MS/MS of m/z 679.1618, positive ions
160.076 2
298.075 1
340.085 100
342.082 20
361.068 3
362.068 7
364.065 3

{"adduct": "[2M+H]+", "formula": "C18H14ClN3O2", "smiles": "CC(=O)N1c2ccccc2CC1c1nc(-c2cccc(Cl)c2)no1", "instrument": "Bruker timsTOF Pro 2", "collision_energy": "20 eV", "ccs": "240.3"}
